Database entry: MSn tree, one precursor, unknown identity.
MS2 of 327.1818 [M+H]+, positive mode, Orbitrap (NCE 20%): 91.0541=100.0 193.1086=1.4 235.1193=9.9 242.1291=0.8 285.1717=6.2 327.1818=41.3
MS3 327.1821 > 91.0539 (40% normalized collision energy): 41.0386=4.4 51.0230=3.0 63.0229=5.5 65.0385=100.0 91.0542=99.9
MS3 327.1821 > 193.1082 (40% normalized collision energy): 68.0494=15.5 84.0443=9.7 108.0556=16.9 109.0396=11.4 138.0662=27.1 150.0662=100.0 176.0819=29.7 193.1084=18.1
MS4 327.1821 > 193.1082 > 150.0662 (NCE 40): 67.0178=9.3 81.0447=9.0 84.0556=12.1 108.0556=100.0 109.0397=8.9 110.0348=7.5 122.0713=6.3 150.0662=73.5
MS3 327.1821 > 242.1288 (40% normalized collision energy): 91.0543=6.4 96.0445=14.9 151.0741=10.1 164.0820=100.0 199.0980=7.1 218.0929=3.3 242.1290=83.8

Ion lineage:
C18H23N4O2+ -(C11H16N4O2)-> C7H7+
C18H23N4O2+ -(C9H10O)-> C9H13N4O+ -(C2H5N)-> C7H8N3O+
C18H23N4O2+ -(C4H7NO)-> C14H16N3O+
{"formula": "C18H22N4O2", "smiles": "CC(=O)N1CCN(c2nc(C)cc(OCc3ccccc3)n2)CC1"}
